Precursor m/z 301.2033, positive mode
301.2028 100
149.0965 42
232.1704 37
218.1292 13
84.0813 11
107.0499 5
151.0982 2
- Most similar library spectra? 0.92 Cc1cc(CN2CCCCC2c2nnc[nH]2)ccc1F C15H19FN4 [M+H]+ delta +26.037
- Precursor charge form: [M+H]+
- Which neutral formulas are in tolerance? C16H29ClN2O (-2.7 ppm), C17H24N4O (+3.4 ppm), C11H26F2N4O3 (-4.2 ppm), C12H24F4N4 (+7.7 ppm), C14H28N4OS (-7.9 ppm); 11 CHNOPSFCl formulas within 10 ppm
- Which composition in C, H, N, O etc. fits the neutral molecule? C17H24N4O
- Give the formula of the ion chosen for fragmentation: C17H25N4O+
- Substructures: tertiary amine; benzene ring; pyrrolidine
- Top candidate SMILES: C1CCC(Cn2cncn2)N1Cc1cccc(OC(C)C)c1
- Instrument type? Bruker timsTOF Pro 2
- CE: 20 eV
- Collision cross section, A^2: 174.6
